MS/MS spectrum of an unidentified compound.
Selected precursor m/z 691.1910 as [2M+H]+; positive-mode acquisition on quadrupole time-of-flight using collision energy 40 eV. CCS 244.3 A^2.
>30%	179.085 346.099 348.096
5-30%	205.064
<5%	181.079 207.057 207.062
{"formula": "C14H20ClN3O3S", "smiles": "NS(=O)(=O)CC1CCN(C(=O)NCc2cccc(Cl)c2)CC1"}
